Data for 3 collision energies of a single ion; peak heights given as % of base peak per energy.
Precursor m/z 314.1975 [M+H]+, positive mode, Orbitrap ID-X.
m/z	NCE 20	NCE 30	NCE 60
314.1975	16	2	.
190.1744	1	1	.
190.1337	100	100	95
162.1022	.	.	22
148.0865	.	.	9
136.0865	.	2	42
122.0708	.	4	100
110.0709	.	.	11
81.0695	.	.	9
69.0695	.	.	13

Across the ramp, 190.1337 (C11H16N3+) is the base peak at the low end and 122.0708 (C6H8N3+) at the high end.
Formula: C17H23N5O
Smiles: Cc1cc(N2CCC(COc3ncnc(C)c3C)CC2)ncn1
